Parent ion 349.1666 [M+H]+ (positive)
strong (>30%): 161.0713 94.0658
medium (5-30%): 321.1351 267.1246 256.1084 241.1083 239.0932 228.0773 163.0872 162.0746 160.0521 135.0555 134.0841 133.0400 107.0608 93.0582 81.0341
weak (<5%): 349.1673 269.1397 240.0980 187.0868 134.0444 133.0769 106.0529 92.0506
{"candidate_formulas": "C13H25F4N2O2P (+1.0 ppm), C20H20N4O2 (+2.0 ppm), C13H27ClF2N2O4 (-9.8 ppm); 63 CHNOPSFCl formulas within 10 ppm", "formula": "C20H20N4O2", "neutral_losses": "C2H4 (ethylene) to 321.1351", "rdbe": "13", "smiles": "O=C(c1ccc(N2CCC2)nc1)N(Cc1cccnc1)Cc1ccco1", "name": "6-(azetidin-1-yl)-N-[(furan-2-yl)methyl]-N-[(pyridin-3-yl)methyl]pyridine-3-carboxamide", "instrument": "Bruker timsTOF Pro 2", "collision_energy": "40 eV", "ccs": "187.6"}
